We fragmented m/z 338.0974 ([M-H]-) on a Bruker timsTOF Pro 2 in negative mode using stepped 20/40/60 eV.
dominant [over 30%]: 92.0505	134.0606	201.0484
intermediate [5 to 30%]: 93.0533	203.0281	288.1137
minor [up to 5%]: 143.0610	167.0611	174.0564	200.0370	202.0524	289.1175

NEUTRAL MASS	339.1041
FORMULA	C18H17N3O2S
RDBE	12
SMILES	O=C(CS(=O)Cc1ccc(-n2cccn2)cc1)Nc1ccccc1
